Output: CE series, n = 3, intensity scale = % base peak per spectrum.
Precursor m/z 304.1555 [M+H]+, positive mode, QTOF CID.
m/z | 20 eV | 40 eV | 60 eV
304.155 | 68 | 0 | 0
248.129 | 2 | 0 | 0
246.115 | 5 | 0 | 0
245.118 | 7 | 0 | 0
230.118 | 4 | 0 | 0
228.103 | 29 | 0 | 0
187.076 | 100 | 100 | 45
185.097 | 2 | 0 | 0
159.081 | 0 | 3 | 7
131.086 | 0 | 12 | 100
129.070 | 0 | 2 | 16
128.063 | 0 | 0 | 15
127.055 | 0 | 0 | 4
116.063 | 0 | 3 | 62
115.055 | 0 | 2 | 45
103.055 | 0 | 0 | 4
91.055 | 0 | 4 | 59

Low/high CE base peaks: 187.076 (C12H11O2+) / 131.086 (C10H11+).
Question: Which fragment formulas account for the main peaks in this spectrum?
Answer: 228.103 C14H14NO2+; 187.076 C12H11O2+; 131.086 C10H11+; 129.070 C10H9+; 128.063 C10H8+; 116.063 C9H8+; 115.055 C9H7+
Question: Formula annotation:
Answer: C17H21NO4
Question: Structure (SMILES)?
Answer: Cc1c(C(=O)NCC2OCCCO2)oc2c(C)ccc(C)c12
Question: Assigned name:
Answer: N-[(1,3-dioxan-2-yl)methyl]-3,4,7-trimethyl-1-benzofuran-2-carboxamide
